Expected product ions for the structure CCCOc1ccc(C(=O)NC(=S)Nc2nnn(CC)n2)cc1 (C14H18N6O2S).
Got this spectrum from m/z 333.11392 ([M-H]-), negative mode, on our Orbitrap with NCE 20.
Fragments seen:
203.08171 999
178.08647 667
271.11899 172
205.00671 81
248.06154 75
273.13486 74
66.00919 64
